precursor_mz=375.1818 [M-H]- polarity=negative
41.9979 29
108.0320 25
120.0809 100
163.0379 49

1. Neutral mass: 376.1899
2. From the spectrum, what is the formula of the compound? C22H24N4O2
3. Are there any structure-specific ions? 41.9979 = cyanate
4. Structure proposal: Cc1cccc(C)c1NC(=O)CNC(=O)c1cnn(Cc2ccccc2)c1C
5. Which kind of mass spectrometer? Orbitrap ID-X
6. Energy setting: NCE 60%
